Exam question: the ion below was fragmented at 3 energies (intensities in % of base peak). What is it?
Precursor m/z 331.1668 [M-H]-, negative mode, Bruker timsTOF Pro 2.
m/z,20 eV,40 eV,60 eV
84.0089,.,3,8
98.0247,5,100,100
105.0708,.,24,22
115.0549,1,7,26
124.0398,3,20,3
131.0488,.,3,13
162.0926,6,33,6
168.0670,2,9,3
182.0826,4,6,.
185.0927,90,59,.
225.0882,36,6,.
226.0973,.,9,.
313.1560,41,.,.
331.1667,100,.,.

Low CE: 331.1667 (C18H23N2O4-) most intense. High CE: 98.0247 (C4H4NO2-) most intense.
1. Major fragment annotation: 313.1560 C18H21N2O3-; 225.0882 C10H13N2O4-; 185.0927 C8H13N2O3-; 162.0926 C10H12NO-; 131.0488 C9H7O-; 124.0398 C6H6NO2-; 115.0549 C9H7-; 105.0708 C8H9-
2. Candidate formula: C18H24N2O4
3. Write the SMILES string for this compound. COCCN1CC(C(=O)NCC2(O)Cc3ccccc3C2)CC1=O
